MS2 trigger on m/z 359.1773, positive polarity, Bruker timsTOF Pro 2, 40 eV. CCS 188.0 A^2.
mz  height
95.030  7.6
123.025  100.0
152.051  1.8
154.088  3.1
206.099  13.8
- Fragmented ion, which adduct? [M+H]+
- State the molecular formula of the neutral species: C20H23FN2O3
- What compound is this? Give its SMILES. COc1cc(NC2CCCN(C(=O)c3ccc(F)cc3)C2)cc(OC)c1
